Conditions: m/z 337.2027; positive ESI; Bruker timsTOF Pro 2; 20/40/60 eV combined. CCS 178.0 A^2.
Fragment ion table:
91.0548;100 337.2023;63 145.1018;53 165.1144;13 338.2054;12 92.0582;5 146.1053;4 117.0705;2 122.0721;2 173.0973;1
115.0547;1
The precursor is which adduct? [M+H]+
What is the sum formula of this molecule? C20H24N4O
Can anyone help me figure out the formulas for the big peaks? 165.1144 C8H13N4+, 145.1018 C11H13+, 91.0548 C7H7+
Diagnostic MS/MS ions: 91.0548 = benzyl/tropylium
Q: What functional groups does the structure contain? amide; benzene ring; piperazine
SMILES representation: O=C(N1CCN(c2cccnn2)CC1)C1(Cc2ccccc2)CCC1
